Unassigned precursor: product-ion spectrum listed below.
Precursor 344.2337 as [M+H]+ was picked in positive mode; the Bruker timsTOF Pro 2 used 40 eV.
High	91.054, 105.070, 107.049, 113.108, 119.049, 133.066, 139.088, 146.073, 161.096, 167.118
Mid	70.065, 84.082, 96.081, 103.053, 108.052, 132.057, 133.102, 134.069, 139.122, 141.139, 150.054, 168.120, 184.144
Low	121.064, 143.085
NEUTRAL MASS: 343.2260
PRECURSOR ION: C20H30N3O2+
FRAGMENTS: 167.118 C9H15N2O+, 161.096 C11H13O+, 139.088 C7H11N2O+, 133.066 C9H9O+, 119.049 C8H7O+, 113.108 C6H13N2+, 107.049 C7H7O+, 105.070 C8H9+
DIAGNOSTIC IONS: 91.054 = benzyl/tropylium
FORMULA: C20H29N3O2
RDBE: 8
GROUPS: tertiary amine, urea, benzene ring, pyrrolidine
SMILES: O=C(NCc1ccccc1OC1CCC1)N1CCC(N2CCCC2)C1
